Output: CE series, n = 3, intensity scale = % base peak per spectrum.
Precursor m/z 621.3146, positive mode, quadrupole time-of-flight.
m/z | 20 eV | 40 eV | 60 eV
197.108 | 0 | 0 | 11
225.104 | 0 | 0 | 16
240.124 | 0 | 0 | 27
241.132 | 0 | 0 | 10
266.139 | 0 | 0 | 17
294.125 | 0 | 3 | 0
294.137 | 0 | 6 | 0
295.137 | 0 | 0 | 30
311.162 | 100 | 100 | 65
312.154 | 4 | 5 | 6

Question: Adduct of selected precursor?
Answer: [2M+H]+
Question: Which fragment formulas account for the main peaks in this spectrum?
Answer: 311.162 C16H19N6O+; 266.139 C15H16N5+; 240.124 C13H14N5+
Question: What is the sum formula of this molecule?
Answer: C16H18N6O
Question: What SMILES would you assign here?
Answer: Cc1nnc2c3ccccc3c(N(C)C3CC(C(N)=O)C3)nn12
